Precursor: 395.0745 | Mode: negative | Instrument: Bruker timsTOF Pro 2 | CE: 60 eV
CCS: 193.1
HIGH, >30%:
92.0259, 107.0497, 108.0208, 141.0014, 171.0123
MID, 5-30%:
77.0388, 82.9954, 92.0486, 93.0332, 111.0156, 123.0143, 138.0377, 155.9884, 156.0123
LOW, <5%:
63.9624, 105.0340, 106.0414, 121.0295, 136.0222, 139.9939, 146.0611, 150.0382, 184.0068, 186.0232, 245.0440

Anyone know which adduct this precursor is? [M-H]-. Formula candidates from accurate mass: C17H20N2O5S2 (+1.0 ppm), C10H21Cl2F2N6O2P (+2.3 ppm), C13H20ClF3O8 (+4.8 ppm), C12H20F3O9P (+5.2 ppm); 219 CHNOPSFCl formulas within 10 ppm. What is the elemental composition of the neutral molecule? C17H20N2O5S2. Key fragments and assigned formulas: 171.0123 C7H7O3S-; 155.9884 C6H4O3S-; 141.0014 C6H5O2S-; 107.0497 C7H7O-; 92.0259 C6H4O-. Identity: 4-{[4-(4-methoxybenzenesulfonyl)piperazin-1-yl]methyl}thiophene-2-carboxylic acid. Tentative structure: COc1ccc(S(=O)(=O)N2CCN(Cc3csc(C(=O)O)c3)CC2)cc1.
